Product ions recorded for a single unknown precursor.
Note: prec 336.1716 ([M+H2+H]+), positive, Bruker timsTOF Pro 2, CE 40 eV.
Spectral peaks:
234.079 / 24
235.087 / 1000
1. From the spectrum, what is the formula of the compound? C17H20FN3O3
2. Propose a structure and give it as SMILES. CNC(=O)C1CC(=O)N(C2CN(C(=O)c3cc(F)ccc3C)C2)C1
3. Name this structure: 1-[1-(5-fluoro-2-methylbenzoyl)azetidin-3-yl]-N-methyl-5-oxopyrrolidine-3-carboxamide
